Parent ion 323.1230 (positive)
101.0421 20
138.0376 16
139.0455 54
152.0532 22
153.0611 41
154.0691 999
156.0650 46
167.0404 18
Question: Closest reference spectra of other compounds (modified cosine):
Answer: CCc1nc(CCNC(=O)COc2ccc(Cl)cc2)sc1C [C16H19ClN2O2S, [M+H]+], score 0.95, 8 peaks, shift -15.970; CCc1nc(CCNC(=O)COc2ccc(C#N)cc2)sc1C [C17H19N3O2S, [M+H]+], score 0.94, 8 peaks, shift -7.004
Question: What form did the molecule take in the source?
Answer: [M+H]+
Question: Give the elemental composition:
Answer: C16H19FN2O2S
Question: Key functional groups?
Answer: amide, benzene ring, thiazole, aryl fluoride
Question: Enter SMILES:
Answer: C(Cc1nc(CC)c(C)s1)NC(=O)COc1ccccc1F
Question: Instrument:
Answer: Bruker timsTOF Pro 2
Question: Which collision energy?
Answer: 40 eV
Question: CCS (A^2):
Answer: 176.1
